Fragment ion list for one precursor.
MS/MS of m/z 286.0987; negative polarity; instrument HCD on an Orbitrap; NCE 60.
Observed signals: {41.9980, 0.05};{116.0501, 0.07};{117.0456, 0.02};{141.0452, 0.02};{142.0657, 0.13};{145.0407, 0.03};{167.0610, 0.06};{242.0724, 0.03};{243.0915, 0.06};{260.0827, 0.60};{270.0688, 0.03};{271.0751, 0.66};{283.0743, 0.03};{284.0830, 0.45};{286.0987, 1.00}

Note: [M-H]- assumed; M = 286.0987 + 1.0073 = 287.1060 Da.
Got 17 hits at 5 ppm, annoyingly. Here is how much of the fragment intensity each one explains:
C18H13N3O +0.4 ppm, 99%
C8H11F2N9O +1.8 ppm, 99%
C10H17N5O3S +2.7 ppm, 99%
Rather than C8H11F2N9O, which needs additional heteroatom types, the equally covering C18H13N3O is selected (+0.4 ppm, RDBE 14).
So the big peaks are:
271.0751 C17H9N3O-, loss of CH3
260.0827 C16H10N3O-, loss of acetylene (C2H2)
142.0657 C10H8N-, loss of C8H4N2O
116.0501 C8H6N-, loss of C10H6N2O
41.9980 CNO-, loss of C17H12N2; cyanate
Which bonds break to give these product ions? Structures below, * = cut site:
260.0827 *c1c(-c2cc3ccncc3c(=O)n2*)[nH]c2ccccc12
142.0657 *CCc1c(*)[nH]c2ccccc12
116.0501 *c1[nH]c2ccccc2c1*
Class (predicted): Organoheterocyclic compounds > Indoles and derivatives
Found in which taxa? Sarcocephalus latifolius, Sarcocephalus pobeguinii, Nauclea parva, Nauclea orientalis
Spectrum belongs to Parvine (C18H13N3O); structure given as O=c1c2cnccc2cc2n1CCc1c-2[nH]c2ccccc12.
